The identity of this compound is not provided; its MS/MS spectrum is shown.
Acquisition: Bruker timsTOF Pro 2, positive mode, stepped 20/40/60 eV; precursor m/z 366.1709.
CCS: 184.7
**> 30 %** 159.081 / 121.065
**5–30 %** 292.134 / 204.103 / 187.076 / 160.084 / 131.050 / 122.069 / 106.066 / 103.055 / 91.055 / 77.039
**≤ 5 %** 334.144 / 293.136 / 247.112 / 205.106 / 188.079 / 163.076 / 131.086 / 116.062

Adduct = [M+H]+
Neutral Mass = 365.1627
Precursor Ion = C22H24NO4+
Fragments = 292.134 C19H18NO2+; 204.103 C12H14NO2+; 187.076 C12H11O2+; 159.081 C11H11O+; 131.050 C9H7O+; 121.065 C8H9O+; 106.066 C7H8N+; 91.055 C7H7+
Formula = C22H23NO4
Rdbe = 12
Smiles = COC(=O)CC(NC(=O)Cc1coc2c(C)c(C)ccc12)c1ccccc1
